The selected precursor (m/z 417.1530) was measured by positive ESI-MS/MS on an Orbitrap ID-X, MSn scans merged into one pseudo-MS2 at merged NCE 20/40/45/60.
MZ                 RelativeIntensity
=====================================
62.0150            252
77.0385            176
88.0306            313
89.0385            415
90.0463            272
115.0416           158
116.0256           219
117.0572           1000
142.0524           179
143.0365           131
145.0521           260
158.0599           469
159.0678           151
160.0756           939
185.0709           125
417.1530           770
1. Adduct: [M+H]+
2. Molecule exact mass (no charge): 416.1460
3. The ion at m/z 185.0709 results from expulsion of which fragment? C10H11F3N2O
4. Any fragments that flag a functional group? 77.0385 = phenyl
5. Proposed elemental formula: C21H19F3N4O2
6. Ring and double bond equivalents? 13
7. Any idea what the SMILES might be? COc1ccc2nccc(C(=O)N3CCN(c4ccc(C(F)(F)F)cn4)CC3)c2c1
